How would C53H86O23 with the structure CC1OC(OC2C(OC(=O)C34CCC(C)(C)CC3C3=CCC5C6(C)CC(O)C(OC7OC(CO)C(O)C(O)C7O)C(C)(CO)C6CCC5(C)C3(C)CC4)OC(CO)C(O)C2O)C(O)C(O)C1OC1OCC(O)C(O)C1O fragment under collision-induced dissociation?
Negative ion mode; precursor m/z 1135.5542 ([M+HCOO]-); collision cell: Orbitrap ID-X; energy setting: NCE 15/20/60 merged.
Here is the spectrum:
649.396;1.00
113.024;0.35 C5H5O3-
101.024;0.88 C4H5O3-
89.024;0.35 C3H5O3-
87.008;0.37 C3H3O3-
85.029;0.94 C4H5O2-
73.029;0.58 C3H5O2-
71.013;0.92 C3H3O2-
